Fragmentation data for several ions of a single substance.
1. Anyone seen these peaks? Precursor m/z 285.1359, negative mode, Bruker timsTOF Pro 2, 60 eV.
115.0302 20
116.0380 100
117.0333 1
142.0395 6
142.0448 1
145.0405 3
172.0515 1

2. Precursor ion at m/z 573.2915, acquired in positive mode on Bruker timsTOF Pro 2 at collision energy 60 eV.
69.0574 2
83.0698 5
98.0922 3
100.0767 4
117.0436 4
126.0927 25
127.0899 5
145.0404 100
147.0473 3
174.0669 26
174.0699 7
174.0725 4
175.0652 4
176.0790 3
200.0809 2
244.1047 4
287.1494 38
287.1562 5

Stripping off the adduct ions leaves 286.1432 from 285.1359 as [M-H]-; 286.1421 from 573.2915 as [2M+H]+.
1. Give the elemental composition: C15H18N4O2
2. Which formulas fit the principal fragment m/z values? from the [M-H]- precursor, 142.0395 C8H4N3-; 116.0380 C7H4N2-; 115.0302 C7H3N2-
3. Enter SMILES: O=C(c1ccc2[nH]cnc2c1)N1CC(N2CCOCC2)C1
4. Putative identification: 5-[3-(morpholin-4-yl)azetidine-1-carbonyl]-1H-1,3-benzodiazole
